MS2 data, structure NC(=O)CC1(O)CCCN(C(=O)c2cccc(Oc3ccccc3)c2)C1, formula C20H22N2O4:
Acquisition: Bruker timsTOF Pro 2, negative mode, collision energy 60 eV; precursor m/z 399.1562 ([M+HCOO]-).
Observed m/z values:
82.0303   48,
84.0458   26,
93.0349   999,
96.0455   133,
118.0310   36,
196.0459   34,
200.0691   91,
211.0815   29,
218.0806   136,
224.0715   24,
276.1048   74,
294.1155   56,
295.1158   50
